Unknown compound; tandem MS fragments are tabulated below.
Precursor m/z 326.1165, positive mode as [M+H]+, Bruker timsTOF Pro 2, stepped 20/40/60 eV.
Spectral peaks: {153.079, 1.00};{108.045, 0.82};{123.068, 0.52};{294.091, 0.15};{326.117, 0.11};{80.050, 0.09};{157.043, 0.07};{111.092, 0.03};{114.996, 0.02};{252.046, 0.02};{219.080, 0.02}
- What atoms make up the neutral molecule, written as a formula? C14H19N3O4S
- Can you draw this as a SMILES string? COCOc1ccc(NS(=O)(=O)c2cn(C(C)C)cn2)cc1
